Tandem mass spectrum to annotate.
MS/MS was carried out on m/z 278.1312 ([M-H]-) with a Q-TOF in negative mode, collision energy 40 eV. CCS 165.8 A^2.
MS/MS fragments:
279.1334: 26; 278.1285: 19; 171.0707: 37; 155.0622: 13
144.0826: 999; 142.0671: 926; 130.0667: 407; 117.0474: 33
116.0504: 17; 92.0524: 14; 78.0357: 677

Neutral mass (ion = [M-H]-): 278.1312 + 1.0073 = 279.1385 Da.
Formula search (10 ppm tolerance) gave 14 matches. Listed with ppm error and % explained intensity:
C14H18FN3O2 +0.6 ppm, 99%
C15H22NO2P -1.2 ppm, 99%
C16H22ClNO -1.8 ppm, 99%
C17H17N3O +4.7 ppm, 99%
C7H15F2N9O +6.1 ppm, 99%
Tie-break: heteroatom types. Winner C17H17N3O (+4.7 ppm, RDBE 11); runner-up C14H18FN3O2 needs more element kinds.
Taking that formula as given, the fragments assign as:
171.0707 C11H9NO-, loss of C6H7N2
144.0826 C10H10N-, loss of C7H6N2O
142.0671 C10H8N-, loss of C7H8N2O
130.0667 C9H8N-, loss of C8H8N2O
78.0357 C5H4N-, loss of C12H12N2O
Fragment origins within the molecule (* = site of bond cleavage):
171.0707 *C(=O)Cc1c[nH]c2c(C)cccc12
144.0826 *Cc1c[nH]c2c(C)cccc12
142.0671 *Cc1c[nH]c2c(C)cccc12
130.0667 *c1c[nH]c2c(C)cccc12
Here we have 2-(7-methyl-1H-indol-3-yl)-N-[(pyridin-3-yl)methyl]acetamide, C17H17N3O, whose SMILES is Cc1cccc2c(CC(=O)NCc3cccnc3)c[nH]c12.
